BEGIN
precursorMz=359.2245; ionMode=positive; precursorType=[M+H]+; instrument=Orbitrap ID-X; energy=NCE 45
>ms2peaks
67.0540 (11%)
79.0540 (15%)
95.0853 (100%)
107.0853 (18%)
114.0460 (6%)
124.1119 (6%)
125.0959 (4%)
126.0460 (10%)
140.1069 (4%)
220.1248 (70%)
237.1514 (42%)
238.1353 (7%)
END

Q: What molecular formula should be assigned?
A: C20H27FN4O
Q: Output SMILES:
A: O=C(NC12CCCC1N(c1cc(F)ncn1)CCC2)C1CC2CCCC21
